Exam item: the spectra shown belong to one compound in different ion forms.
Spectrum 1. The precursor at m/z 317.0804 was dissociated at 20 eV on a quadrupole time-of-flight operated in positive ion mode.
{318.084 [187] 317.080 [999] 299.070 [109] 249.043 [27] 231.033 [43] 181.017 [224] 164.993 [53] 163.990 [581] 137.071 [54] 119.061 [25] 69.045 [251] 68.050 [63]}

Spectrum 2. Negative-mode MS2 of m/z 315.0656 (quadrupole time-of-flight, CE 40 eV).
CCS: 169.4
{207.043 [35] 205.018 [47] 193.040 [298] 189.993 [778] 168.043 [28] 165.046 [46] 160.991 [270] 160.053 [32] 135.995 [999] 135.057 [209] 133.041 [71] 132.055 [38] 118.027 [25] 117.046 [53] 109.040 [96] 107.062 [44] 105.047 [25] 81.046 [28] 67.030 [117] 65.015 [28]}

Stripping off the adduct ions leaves 316.0731 from 317.0804 as [M+H]+; 316.0729 from 315.0656 as [M-H]-.
1. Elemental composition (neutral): C15H13ClN4O2
2. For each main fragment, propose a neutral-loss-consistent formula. from the [M-H]- precursor, 193.040 C12H5N2O-; 189.993 C9H3ClN2O-; 160.991 C8H2ClN2-; 135.995 C7H3ClN-; 135.057 C7H7N2O-
3. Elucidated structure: c1ccn(C2C(O)CC2NC(=O)c2cc(C#N)ccc2Cl)n1
